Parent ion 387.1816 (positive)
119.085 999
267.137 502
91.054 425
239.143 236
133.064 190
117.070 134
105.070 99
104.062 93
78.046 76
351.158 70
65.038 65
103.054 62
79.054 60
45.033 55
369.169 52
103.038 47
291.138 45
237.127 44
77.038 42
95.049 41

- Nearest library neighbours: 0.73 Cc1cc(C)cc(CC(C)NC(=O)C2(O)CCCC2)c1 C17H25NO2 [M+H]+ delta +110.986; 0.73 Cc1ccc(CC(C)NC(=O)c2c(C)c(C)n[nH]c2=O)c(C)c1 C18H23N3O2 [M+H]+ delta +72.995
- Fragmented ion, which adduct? [M+H]+
- Which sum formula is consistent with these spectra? C22H26O6
- Determine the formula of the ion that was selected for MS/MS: C22H27O6+
- Compound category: Organoheterocyclic compounds / Isocoumarans
- Which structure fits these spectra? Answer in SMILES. CCc1ccc(Cc2ccc3c(c2)C2(OC3)OC(CO)C(O)C(O)C2O)cc1
- Name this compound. Tofogliflozin
- Instrument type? Orbitrap ID-X, MSn scans merged into one pseudo-MS2
- Energy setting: NCE 15/20/40/60 merged
